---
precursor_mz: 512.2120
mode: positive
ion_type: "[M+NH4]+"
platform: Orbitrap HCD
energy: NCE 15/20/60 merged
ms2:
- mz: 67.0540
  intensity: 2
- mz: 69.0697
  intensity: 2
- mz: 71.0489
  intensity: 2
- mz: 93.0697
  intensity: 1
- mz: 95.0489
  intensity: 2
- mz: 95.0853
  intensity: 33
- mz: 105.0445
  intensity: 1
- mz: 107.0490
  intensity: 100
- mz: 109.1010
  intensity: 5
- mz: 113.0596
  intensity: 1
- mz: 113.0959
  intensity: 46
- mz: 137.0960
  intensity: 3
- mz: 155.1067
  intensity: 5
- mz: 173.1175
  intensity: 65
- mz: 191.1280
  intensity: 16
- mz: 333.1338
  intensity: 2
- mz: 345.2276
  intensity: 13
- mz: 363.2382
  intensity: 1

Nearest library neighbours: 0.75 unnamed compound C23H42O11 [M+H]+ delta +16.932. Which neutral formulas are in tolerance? C18H31N4O10P (+0.8 ppm), C24H30O11 (-1.3 ppm), C13H23F5N10O5 (+1.8 ppm), C22H30ClF3N2O5 (-2.8 ppm), C20H33Cl2FN6OS (-3.2 ppm); 179 CHNOPSFCl formulas within 5 ppm. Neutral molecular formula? C24H30O11. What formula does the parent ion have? C24H34NO11+. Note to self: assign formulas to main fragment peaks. 155.1067 C9H15O2+, 137.0960 C9H13O+, 107.0490 C7H7O+, 95.0853 C7H11+. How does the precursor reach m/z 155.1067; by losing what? C15H19NO9. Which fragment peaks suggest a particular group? 107.0490 = hydroxybenzyl. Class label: Organic oxygen compounds > Organooxygen compounds > Carbohydrates and carbohydrate conjugates. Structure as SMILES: CC(O)C(O)(Cc1ccc(O)cc1)C(=O)OCc1ccc(OC2OC(CO)C(O)C(O)C2O)cc1. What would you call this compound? challenge-204.
